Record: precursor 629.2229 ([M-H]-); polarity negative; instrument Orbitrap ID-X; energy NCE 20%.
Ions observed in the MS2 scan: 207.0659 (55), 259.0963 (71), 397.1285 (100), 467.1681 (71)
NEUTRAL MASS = 630.2312
CANDIDATE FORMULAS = C22H36F2N6O13 (-1.1 ppm), C32H38O13 (-1.7 ppm), C25H43O16P (+2.1 ppm), C30H45ClFN2O3PS2 (+3.2 ppm), C24H36FN8O9P (-4.0 ppm); 428 CHNOPSFCl formulas within 5 ppm
FORMULA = C32H38O13
NEUTRAL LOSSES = C6H10O5 (an anhydrohexose) to 467.1681
CLASS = Lipids and lipid-like molecules > Prenol lipids > Terpene glycosides
NP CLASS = Terpenoids; Monoterpenoids; Secoiridoid monoterpenoids
SMILES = O=C(CC1C(C(=O)OCCc2ccc(O)cc2)=COC(OC2OC(CO)C(O)C(O)C2O)C1=CC)OCCc1ccc(O)cc1
MAIN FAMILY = Oleaceae
